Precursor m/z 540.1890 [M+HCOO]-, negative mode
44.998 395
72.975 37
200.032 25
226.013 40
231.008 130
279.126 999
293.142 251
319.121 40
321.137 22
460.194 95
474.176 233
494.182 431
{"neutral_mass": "495.1916", "candidate_formulas": "C25H29ClF3N3O2 (+1.5 ppm), C23H28F3N5O2S (-1.6 ppm), C15H27ClF5N9O2 (+2.3 ppm), C27H30ClN3O4 (-3.4 ppm), C21H30FN7O2S2 (+4.3 ppm); 140 CHNOPSFCl formulas within 5 ppm", "formula": "C23H28F3N5O2S", "groups": "amide; thioether; benzene ring; piperidine; trifluoromethyl", "smiles": "CCCNC(=O)C1CCCN(c2ccc(SCC(=O)NCc3ccc(C(F)(F)F)cc3)nn2)C1", "instrument": "Orbitrap ID-X", "collision_energy": "20% (normalized)"}
